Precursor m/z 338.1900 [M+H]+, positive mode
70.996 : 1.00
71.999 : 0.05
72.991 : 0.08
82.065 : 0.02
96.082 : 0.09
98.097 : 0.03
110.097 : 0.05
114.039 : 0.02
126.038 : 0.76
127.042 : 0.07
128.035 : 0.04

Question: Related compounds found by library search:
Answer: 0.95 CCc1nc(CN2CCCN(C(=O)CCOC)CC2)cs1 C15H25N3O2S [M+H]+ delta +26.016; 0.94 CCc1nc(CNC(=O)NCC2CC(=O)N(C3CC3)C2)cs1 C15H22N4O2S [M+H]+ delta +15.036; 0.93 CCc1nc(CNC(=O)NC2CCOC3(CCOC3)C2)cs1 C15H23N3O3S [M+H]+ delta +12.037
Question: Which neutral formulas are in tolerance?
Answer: C17H27N3O2S (+1.0 ppm), C10H27N9S2 (-1.1 ppm), C9H23F4N7O2 (-6.6 ppm); 28 CHNOPSFCl formulas within 10 ppm
Question: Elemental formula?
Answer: C17H27N3O2S
Question: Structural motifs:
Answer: amide; tertiary amine; piperidine; thiazole
Question: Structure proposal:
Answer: CCc1nc(CN2CCC(CNC(=O)C3CCOC3)CC2)cs1
Question: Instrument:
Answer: Bruker timsTOF Pro 2
Question: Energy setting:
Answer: 60 eV
Question: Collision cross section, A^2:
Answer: 182.8
